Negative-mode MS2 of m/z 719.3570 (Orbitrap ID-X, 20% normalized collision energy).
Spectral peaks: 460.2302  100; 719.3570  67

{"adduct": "[M-H]-", "formula": "C30H48N12O9", "groups": "carboxylic acid, amide, alcohol, primary amine, imidazole", "smiles": "CC(C)C(NC(=O)C(CC(=O)O)NC(=O)C(CO)NC(=O)C(N)Cc1cnc[nH]1)C(=O)NC(Cc1cnc[nH]1)C(=O)NC(CCCCN)C(N)=O", "name": "HSDVHK-NH2"}
